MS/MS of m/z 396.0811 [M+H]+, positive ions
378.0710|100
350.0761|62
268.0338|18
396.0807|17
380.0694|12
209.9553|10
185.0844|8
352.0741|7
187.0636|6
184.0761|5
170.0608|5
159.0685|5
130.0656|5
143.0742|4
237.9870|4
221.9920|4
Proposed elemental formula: C18H22BrNO4
What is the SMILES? CC(CC(=O)O)CC(=O)N1CC2(CCOCC2)c2ccc(Br)cc21
Instrument: Bruker timsTOF Pro 2
Which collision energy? 20/40/60 eV combined
CCS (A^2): 186.2
